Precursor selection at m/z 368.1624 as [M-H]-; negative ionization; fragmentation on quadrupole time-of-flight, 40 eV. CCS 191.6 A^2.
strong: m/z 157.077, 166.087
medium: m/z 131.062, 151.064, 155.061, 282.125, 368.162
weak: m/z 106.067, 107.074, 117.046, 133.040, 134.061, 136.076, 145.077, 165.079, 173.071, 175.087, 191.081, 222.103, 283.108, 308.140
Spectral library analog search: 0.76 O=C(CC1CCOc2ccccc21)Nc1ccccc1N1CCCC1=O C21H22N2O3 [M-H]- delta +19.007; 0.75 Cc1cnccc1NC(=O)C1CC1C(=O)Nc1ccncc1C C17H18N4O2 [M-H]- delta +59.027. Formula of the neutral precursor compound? C20H23N3O4. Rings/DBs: 11. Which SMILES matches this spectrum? c1(N2CCCC2=O)ccccc1NC(=O)c1[nH]c(CC)c(C(=O)OC)c1C. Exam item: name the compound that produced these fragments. methyl 2-ethyl-4-methyl-5-{[2-(2-oxopyrrolidin-1-yl)phenyl]carbamoyl}-1H-pyrrole-3-carboxylate.
